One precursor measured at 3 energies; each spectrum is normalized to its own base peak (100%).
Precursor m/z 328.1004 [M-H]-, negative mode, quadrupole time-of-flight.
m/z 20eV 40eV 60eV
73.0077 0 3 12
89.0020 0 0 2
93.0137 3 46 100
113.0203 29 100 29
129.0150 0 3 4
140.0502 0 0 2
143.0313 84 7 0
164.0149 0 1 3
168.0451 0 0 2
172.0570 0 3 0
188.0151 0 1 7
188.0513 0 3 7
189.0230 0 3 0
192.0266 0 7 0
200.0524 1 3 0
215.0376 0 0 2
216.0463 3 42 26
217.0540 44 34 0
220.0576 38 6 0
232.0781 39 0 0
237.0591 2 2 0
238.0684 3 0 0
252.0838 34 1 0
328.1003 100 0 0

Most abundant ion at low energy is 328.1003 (C15H16F2NO5-); at high energy it is 93.0137 (C6H2F-).
Determine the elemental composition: C15H17F2NO5
What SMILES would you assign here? COCC1(C(=O)O)CCN(C(=O)c2c(F)ccc(F)c2OC)C1
